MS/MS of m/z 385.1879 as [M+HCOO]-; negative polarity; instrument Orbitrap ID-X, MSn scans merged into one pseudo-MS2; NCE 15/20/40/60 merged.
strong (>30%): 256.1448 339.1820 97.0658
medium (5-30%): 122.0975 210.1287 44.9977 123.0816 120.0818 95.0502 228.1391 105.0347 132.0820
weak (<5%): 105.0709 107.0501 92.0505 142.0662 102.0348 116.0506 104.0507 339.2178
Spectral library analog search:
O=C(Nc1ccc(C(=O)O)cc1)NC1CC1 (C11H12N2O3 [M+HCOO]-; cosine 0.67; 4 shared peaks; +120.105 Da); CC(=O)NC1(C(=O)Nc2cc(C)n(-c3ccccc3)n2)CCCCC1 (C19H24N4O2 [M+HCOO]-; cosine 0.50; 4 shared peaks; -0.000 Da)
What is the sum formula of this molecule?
C19H24N4O2
Mass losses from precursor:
CH2O2 (formic acid from the adduct) to 339.1820
Substructures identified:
amide, alcohol, benzene ring
Structure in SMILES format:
O=C(NC1CC1)C(c1ccccc1)n1cc(C2(O)CCCCC2)nn1
